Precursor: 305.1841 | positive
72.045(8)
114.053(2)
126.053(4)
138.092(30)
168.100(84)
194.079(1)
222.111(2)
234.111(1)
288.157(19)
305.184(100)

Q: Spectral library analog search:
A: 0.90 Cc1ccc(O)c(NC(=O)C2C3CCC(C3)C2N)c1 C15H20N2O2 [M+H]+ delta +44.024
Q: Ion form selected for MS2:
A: [M+H]+
Q: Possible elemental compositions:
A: C12H24F4N2O2 (-1.9 ppm), C15H23F3N2O (+1.9 ppm), C13H20N8O (+2.7 ppm), C13H28N4S2 (+4.2 ppm), C15H26F2N2S (-5.4 ppm); 16 CHNOPSFCl formulas within 10 ppm
Q: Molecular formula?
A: C15H23F3N2O
Q: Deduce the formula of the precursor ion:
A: C15H24F3N2O+
Q: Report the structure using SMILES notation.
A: FC(F)(F)CCN(CC1CC1)C(=O)C1C2CCC(C2)C1N
Q: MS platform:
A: Bruker timsTOF Pro 2
Q: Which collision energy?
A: 20 eV
Q: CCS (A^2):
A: 166.9
